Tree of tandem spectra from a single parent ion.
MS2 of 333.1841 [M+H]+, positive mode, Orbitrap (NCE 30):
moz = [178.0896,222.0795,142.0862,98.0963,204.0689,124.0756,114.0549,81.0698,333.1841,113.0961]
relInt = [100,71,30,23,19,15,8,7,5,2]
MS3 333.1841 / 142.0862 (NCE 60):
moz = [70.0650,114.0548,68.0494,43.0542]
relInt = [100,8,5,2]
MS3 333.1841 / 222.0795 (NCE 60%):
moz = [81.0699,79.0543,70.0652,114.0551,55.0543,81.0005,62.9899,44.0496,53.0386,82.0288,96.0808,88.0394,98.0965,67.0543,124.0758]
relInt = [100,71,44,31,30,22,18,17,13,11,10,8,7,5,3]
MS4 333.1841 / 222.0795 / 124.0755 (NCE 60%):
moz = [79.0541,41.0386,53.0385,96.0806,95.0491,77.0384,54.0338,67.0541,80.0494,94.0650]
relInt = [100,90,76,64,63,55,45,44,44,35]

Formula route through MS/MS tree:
C15H29N2O4S+, minus C8H17NO2S gives C7H12NO2+
Question: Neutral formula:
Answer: C15H28N2O4S
Question: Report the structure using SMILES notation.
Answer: CS(=O)(=O)C1CCCN(C(=O)NCCC2CCOCC2)CC1
